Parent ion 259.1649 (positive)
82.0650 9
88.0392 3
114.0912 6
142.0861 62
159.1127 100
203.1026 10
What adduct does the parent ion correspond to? [M+H]+
Neutral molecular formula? C12H22N2O4
Interpreted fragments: 203.1026 C8H15N2O4+, 159.1127 C7H15N2O2+, 142.0861 C7H12NO2+, 114.0912 C6H12NO+, 82.0650 C5H8N+
What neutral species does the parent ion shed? C4H8 (butene) to 203.1026; C5H8O2 (a Boc group, as isobutene + CO2) to 159.1127
Can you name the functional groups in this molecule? ester, methoxy, primary amine, carbamate, piperidine
SMILES: O=C(OC)C1CC(N)CCN1C(=O)OC(C)(C)C
Instrument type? Orbitrap ID-X
Energy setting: NCE 20%
